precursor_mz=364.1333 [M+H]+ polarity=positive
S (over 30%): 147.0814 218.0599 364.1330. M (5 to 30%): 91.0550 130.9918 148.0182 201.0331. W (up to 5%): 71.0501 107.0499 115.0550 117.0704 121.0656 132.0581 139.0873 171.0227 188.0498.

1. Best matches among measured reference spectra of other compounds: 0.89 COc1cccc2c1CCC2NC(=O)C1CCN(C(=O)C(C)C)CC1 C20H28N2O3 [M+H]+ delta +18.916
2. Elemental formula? C17H21N3O4S
3. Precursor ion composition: C17H22N3O4S+
4. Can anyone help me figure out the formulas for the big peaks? 201.0331 C7H9N2O3S+, 147.0814 C10H11O+, 130.9918 C3H3N2O2S+, 91.0550 C7H7+, 71.0501 C4H7O+
5. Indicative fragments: 91.0550 = benzyl/tropylium
6. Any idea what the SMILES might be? COc1cccc2c1CCC2NS(=O)(=O)c1cnn(C2CCOC2)c1
7. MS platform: Bruker timsTOF Pro 2
8. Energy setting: 20/40/60 eV combined
9. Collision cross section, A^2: 179.3
